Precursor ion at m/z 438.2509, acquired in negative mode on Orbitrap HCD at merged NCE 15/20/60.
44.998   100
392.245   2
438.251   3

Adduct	[M+HCOO]-
Formula	C23H31N5O
Smiles	c12ccc(C)cc1C(NC(=O)NC1CCN(c3cc(C)nc(C)n3)CC1)CCC2
